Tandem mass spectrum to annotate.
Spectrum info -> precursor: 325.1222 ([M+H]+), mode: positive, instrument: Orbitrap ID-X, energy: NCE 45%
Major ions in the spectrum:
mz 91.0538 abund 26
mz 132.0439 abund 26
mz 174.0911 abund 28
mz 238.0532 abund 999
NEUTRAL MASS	324.1144
PRECURSOR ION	C15H21N2O4S+
FRAGMENTS	238.0532 C11H12NO3S+
NEUTRAL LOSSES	C4H9NO (morpholine) to 238.0532
FORMULA	C15H20N2O4S
RDBE	7
GROUPS	amide; aniline nitrogen; sulfonamide; benzene ring; morpholine
SMILES	O=C(c1ccc(N2CCCCS2(=O)=O)cc1)N1CCOCC1
